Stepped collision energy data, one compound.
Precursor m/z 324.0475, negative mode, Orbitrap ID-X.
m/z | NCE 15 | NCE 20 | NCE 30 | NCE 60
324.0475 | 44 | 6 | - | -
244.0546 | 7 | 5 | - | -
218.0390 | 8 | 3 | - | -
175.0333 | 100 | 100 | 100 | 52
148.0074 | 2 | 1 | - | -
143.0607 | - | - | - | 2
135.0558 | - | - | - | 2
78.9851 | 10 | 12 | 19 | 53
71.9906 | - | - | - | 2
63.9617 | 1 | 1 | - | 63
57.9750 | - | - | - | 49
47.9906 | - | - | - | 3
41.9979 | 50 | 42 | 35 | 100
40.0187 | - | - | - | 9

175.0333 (C9H7N2S-) dominates at low energy and 41.9979 (CNO-) at high energy.
Give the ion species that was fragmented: [M-H]-
Major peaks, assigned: 175.0333 C9H7N2S-; 41.9979 CNO-
Write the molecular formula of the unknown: C13H15N3O3S2
Compound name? 3-(2-methanesulfonylethyl)-1-(3-phenyl-1,2-thiazol-5-yl)urea
Give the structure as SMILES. CS(=O)(=O)CCNC(=O)Nc1cc(-c2ccccc2)ns1
